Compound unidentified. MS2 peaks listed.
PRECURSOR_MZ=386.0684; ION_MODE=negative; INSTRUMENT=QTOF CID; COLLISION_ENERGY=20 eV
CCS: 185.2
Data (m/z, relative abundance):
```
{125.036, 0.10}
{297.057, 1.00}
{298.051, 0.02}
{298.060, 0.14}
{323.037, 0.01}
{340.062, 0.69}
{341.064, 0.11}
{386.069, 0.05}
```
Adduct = [M+HCOO]-
Formula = C15H17Cl2N3O2
Smiles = CC1c2cc(Cl)c(Cl)cc2CCN1C(=O)C1(NC(N)=O)CC1
Name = [1-(6,7-dichloro-1-methyl-1,2,3,4-tetrahydroisoquinoline-2-carbonyl)cyclopropyl]urea
